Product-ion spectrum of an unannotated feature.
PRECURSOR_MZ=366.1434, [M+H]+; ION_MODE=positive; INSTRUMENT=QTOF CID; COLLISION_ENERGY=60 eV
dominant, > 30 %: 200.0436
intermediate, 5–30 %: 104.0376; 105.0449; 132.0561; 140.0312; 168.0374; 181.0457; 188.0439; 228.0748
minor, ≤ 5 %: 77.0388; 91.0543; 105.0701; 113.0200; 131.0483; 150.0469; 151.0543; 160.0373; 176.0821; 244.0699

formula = C18H18F3N3O2
smiles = Cc1ccc(OCC(O)Cn2nc(C(F)(F)F)c3cnccc32)c(C)c1
